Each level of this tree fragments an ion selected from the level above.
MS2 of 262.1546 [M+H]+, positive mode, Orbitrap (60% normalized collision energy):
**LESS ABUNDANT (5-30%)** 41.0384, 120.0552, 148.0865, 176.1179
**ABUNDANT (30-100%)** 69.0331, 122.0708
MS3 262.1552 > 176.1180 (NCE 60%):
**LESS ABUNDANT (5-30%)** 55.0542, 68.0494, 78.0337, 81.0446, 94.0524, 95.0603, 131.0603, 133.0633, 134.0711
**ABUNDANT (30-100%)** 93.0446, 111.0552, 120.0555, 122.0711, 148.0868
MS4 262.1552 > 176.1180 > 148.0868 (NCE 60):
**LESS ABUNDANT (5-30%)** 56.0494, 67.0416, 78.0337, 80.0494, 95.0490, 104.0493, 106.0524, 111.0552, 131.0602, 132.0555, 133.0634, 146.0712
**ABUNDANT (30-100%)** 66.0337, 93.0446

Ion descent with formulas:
C14H20N3O2+ -(C4H6O2)-> C10H14N3+ -(C2H4)-> C8H10N3+
1. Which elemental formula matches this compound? C14H19N3O2
2. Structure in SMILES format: O=C(Nc1cccnc1N1CCC(O)CC1)C1CC1
